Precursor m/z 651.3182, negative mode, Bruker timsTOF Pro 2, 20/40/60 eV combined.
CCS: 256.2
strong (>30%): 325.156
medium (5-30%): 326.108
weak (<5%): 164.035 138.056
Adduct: [2M-H]-
Neutral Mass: 326.1630
Formula: C19H22N2O3
Rdbe: 10
Smiles: Cc1cc(O)cc(=O)n1CC(=O)NC1(C)CCCc2ccccc21
Name: 2-(4-hydroxy-6-methyl-2-oxo-1,2-dihydropyridin-1-yl)-N-(1-methyl-1,2,3,4-tetrahydronaphthalen-1-yl)acetamide
